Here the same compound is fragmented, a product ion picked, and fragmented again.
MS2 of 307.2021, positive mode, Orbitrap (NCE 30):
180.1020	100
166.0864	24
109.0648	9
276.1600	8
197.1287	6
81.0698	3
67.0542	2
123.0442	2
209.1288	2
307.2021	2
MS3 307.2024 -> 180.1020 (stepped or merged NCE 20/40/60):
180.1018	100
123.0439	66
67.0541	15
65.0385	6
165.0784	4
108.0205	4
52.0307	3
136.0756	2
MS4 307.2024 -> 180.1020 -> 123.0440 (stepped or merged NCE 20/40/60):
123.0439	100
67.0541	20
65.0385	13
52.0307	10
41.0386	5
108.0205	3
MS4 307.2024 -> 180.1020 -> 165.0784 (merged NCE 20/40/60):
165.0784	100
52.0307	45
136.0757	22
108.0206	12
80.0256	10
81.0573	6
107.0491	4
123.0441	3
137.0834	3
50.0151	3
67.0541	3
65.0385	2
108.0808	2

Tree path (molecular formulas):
C17H27N2O3+ -(C7H13NO)-> C10H14NO2+ -(C3H7N)-> C7H7O2+
C17H27N2O3+ -(C7H13NO)-> C10H14NO2+ -(CH3)-> C9H11NO2+
1. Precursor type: [M+H]+
2. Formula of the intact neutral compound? C17H26N2O3
3. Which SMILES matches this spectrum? CCc1ccc(C(=O)N2CCN(C)C3(CCOCC3)CC2)o1
